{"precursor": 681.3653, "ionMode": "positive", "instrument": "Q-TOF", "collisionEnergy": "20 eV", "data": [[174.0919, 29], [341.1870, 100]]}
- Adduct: [2M+H]+
- Neutral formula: C20H24N2O3
- Molecular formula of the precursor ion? C40H49N4O6+
- Identify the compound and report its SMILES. COc1cc(CNCc2ccc(N3CCCC3=O)cc2)cc(OC)c1
